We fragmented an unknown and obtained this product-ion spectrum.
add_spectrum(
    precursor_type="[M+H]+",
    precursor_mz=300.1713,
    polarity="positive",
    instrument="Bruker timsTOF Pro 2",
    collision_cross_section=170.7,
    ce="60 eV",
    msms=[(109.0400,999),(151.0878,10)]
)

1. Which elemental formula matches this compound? C17H21N3O2
2. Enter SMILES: Cc1cc(C(=O)N2CCCc3cccc(O)c32)nn1C(C)C
